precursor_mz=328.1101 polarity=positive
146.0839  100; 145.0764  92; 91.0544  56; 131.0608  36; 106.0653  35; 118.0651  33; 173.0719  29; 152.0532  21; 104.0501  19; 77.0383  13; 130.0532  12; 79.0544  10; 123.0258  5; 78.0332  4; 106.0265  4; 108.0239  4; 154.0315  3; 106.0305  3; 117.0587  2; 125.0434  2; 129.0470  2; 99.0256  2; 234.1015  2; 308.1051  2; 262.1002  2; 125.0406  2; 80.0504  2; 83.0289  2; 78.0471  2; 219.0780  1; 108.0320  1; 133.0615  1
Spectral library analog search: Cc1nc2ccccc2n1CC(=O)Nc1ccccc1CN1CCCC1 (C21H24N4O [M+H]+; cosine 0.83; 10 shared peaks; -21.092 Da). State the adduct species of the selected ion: [M+H]+. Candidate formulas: C9H21N5O4S2 (-2.1 ppm), C17H14FN3O3 (+2.8 ppm), C14H18FN3O3S (-7.5 ppm); 59 CHNOPSFCl formulas within 10 ppm. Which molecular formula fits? C17H14FN3O3. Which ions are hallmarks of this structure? 77.0383 = phenyl. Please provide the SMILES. Cc1nc2cc(C(=O)Nc3cc(C(=O)O)ccc3F)ccc2n1C. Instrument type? Bruker timsTOF Pro 2. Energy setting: 60 eV. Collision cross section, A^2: 184.8.
